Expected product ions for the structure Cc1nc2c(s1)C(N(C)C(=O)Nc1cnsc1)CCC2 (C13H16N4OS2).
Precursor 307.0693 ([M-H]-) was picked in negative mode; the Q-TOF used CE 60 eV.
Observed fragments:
ABUNDANT (over 30%): 70.9969 81.9760 [C3NS-] 97.9712 124.9814 [C4HN2OS-] | LESS ABUNDANT (5 to 30%): 69.9759 70.9838 71.9917 99.0024 [C3H3N2S-] 107.0119 112.9804 122.0353 140.0532 [C7H10NS-] | LOW ABUNDANCE (up to 5%): 112.0217 [C5H6NS-] 128.0047 [C4H4N2OS-] 147.0924 181.0786
